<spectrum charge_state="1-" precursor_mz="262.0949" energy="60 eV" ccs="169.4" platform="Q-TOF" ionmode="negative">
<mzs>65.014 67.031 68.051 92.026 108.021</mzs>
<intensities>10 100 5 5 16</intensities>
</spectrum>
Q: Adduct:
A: [M-H]-
Q: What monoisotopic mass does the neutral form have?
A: 263.1018
Q: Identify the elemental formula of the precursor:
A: C11H12N5O3-
Q: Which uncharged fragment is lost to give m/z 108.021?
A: C7H10N2O2
Q: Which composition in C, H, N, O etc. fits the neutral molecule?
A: C11H13N5O3
Q: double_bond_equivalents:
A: 8
Q: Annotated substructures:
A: carboxylic acid; amide; pyrazole
Q: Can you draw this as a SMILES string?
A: CCn1nccc1C(=O)Nc1ccn(CC(=O)O)n1
